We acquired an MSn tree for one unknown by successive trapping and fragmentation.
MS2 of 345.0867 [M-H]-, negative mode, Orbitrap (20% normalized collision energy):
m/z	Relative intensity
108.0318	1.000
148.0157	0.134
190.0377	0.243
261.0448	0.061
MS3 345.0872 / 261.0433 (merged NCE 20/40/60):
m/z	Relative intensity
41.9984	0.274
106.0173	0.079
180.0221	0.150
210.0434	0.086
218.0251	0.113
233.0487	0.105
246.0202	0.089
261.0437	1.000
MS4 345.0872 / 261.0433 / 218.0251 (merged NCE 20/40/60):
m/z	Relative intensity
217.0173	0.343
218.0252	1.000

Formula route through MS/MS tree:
C15H14ClN6O2-, minus C2H4N4 gives C13H10ClN2O2-, minus C2H3O gives C11H7ClN2O-
{"formula": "C15H15ClN6O2", "smiles": "CN(Cc1ccc(Cl)cc1)C(=O)CCc1nc(-c2ncn[nH]2)no1"}
